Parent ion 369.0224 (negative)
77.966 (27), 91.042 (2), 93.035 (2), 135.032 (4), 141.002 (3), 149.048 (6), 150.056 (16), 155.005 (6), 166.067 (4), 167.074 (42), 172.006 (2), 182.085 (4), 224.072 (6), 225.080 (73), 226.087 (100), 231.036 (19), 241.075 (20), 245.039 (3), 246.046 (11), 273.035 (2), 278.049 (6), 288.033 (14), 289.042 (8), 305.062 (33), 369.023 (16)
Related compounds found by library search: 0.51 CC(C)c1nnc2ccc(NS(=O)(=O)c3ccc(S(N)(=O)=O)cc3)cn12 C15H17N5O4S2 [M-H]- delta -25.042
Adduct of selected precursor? [M-H]-
Possible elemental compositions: C14H14N2O6S2 (+0.9 ppm), C10H17ClF2O8S (-1.1 ppm), C13H9F2N4O5P (+4.9 ppm), C17H8ClFN4O3 (+7.5 ppm); 196 CHNOPSFCl formulas within 10 ppm
So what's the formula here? C14H14N2O6S2
Output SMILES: c1cc(S(=O)(=O)Nc2cccc(C(=O)OC)c2)ccc1S(N)(=O)=O
Instrument: Bruker timsTOF Pro 2
CE: 40 eV
CCS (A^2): 182.2
